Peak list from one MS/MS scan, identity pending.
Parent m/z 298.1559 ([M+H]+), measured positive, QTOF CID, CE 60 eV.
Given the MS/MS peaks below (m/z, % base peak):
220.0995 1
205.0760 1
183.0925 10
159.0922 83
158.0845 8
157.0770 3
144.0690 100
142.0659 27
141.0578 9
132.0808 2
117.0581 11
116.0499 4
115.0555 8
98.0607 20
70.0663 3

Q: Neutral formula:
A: C17H19N3O2
Q: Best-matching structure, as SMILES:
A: Cc1cc(NC(=O)CC2CCCC(=O)N2)c2ncccc2c1
